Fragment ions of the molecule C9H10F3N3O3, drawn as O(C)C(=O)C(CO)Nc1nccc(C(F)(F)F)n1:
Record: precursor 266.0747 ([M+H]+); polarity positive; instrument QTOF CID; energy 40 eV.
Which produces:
strong (>30%): 206.054 188.044 147.017 158.053
medium (5-30%): 149.033 168.037 177.052 157.045
